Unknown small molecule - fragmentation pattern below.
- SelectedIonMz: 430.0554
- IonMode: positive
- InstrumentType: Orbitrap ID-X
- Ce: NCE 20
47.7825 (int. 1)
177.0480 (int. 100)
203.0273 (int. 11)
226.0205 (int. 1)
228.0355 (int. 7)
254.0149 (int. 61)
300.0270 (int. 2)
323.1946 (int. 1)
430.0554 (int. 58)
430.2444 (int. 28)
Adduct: [M+H]+
Formula: C19H16ClN5OS2
Groups: amide; benzene ring; pyrazole; thiazole; aryl chloride
Smiles: c1(Cl)c(C)nn(-c2nc(CC(=O)Nc3nc(-c4ccccc4)cs3)cs2)c1C
